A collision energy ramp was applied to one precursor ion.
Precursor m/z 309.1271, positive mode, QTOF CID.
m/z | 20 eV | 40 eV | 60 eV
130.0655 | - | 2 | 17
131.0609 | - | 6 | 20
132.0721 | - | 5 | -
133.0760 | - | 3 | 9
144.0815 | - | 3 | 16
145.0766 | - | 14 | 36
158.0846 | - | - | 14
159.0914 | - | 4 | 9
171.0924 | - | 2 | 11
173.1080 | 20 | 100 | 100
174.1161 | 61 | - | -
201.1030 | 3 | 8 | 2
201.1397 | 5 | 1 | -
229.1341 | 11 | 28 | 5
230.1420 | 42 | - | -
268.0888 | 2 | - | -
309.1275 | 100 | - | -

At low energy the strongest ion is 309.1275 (C15H21N2O3S+), but at high energy 173.1080 (C11H13N2+) outgrows it.
Fragmented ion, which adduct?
[M+H]+
Deduce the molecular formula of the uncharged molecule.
C15H20N2O3S
Inferred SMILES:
CC(C(=O)N1CCN(C2CC2)c2ccccc21)S(C)(=O)=O
